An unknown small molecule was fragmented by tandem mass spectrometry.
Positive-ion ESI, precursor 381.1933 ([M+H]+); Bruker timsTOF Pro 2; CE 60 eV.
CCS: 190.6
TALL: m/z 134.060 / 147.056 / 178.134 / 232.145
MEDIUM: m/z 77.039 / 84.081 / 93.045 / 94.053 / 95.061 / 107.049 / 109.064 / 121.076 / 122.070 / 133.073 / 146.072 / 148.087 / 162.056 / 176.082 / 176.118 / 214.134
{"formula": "C21H24N4O3", "smiles": "O=C(CCN1C(=O)COc2ccccc21)Nc1cnccc1N1CCCCC1"}
